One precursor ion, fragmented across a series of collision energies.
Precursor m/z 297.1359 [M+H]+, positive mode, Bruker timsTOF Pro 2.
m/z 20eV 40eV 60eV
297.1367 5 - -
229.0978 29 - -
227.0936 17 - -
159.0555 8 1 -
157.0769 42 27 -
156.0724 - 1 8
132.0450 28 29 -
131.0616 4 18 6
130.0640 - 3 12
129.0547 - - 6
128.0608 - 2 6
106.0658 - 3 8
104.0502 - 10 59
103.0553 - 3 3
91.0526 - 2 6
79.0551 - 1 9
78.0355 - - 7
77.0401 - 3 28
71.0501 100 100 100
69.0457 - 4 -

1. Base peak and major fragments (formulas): 229.0978 C13H13N2O2+, 227.0936 C12H11N4O+, 157.0769 C10H9N2+, 131.0616 C8H7N2+, 77.0401 C6H5+, 71.0501 C4H7O+
2. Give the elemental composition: C16H16N4O2
3. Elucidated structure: c1ccc(C(c2nc(C3CCCO3)no2)n2cccn2)cc1
4. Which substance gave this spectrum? 3-(oxolan-2-yl)-5-[phenyl(1H-pyrazol-1-yl)methyl]-1,2,4-oxadiazole
